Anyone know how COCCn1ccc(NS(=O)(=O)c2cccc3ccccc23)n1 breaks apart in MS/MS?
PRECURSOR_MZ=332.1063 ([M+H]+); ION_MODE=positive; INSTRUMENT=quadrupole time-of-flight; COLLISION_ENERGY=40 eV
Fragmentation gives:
# High, >30%
96.0560 [C4H6N3+]	108.0558 [C5H6N3+]	141.0901
# Mid, 5-30%
81.0451 [C4H5N2+]	83.0480	127.0547 [C10H7+]	140.0822 [C6H10N3O+]	220.0874	222.1032	234.1029
# Low, <5%
181.0761	183.0916	195.0927	207.0906	208.0881
